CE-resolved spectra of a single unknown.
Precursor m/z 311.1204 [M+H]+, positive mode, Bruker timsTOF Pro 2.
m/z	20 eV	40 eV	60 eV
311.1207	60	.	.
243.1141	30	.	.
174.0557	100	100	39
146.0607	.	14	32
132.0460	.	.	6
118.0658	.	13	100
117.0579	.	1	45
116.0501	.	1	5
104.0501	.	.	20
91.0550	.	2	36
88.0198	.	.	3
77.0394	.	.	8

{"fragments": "146.0607 C6H9FNO2+, 118.0658 C5H9FNO+, 117.0579 C8H7N+, 104.0501 C4H7FNO+, 91.0550 C4H8FO+", "formula": "C15H16F2N2O3", "smiles": "O=C1CCc2cc(C(=O)N3CCC(OC(F)F)C3)ccc2N1"}
